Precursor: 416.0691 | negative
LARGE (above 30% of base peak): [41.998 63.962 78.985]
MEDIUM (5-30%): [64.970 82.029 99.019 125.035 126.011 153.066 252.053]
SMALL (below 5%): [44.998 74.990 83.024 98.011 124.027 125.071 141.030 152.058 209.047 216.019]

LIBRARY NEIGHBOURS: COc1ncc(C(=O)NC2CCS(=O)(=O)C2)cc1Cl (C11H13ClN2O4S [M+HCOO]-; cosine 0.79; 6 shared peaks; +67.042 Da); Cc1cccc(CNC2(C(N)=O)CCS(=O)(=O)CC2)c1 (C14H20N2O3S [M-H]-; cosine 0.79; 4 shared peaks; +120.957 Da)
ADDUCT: [M+HCOO]-
NEUTRAL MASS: 371.0707
CANDIDATE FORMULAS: C10H15F2N5O6S (-0.6 ppm), C22H14NO3P (-0.6 ppm), C15H18ClN3O4S (+0.7 ppm), C11H16F2N3O7P (+4.1 ppm), C11H17ClF2N5O3P (-4.5 ppm); 75 CHNOPSFCl formulas within 5 ppm
FORMULA: C15H18ClN3O4S
DIAGNOSTIC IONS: 41.998 = cyanate
SMILES: O=C(CN1CCN(c2cccc(Cl)c2)C1=O)NC1CCS(=O)(=O)C1
INSTRUMENT: Orbitrap ID-X
COLLISION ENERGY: NCE 60%
